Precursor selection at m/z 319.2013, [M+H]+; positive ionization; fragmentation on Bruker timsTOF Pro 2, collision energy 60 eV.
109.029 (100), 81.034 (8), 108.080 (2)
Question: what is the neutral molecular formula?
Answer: C18H26N2O3
Question: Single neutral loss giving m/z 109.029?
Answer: C12H22N2O
Question: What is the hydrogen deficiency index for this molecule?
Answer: 7
Question: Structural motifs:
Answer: amide, piperazine, furan
Question: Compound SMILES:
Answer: Cc1cc(C(=O)N2CCN(C(=O)CC3CCCCC3)CC2)co1
